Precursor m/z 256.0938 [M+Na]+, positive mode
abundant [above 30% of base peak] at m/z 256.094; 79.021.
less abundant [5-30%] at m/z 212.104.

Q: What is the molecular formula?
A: C13H15NO3
Q: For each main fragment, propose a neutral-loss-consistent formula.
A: 212.104 C12H15NNaO+
Q: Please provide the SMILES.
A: Cc1ccc(N2CCC(C(=O)O)C2=O)cc1C
Q: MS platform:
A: Orbitrap ID-X
Q: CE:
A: NCE 20%
